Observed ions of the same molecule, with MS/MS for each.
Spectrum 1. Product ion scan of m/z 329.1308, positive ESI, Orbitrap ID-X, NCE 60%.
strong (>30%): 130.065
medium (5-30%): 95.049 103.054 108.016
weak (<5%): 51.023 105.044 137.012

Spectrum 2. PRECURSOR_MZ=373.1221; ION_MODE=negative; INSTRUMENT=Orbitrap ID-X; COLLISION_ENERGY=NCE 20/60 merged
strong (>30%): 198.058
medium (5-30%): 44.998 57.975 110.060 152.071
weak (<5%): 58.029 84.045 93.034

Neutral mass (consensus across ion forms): 328.1235 from 329.1308 as [M+H]+; 328.1239 from 373.1221 as [M+HCOO]-
formula: C18H20N2O2S
fragments: from the [M+HCOO]- precursor, 198.058 C9H12NO2S-; 152.071 C8H10NO2-; 110.060 C6H8NO-; 93.034 C6H5O-; 58.029 C2H4NO-
smiles: Cc1ccc(CNC(=O)CCSCc2c[nH]c3ccccc23)o1
